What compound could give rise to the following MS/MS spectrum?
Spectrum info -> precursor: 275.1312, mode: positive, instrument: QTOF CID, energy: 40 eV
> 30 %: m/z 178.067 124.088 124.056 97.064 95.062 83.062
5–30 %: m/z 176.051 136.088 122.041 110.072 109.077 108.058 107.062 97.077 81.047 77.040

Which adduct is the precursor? [M+H]+. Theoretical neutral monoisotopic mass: 274.1230. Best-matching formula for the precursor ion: C14H16FN4O+. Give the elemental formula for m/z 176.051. C10H7FNO+. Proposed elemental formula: C14H15FN4O. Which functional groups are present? lactam; aniline nitrogen; benzene ring; pyrazole; aryl fluoride. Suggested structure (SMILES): Cn1cc(NC2CCN(c3ccccc3F)C2=O)cn1. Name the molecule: 1-(2-fluorophenyl)-3-[(1-methyl-1H-pyrazol-4-yl)amino]pyrrolidin-2-one.
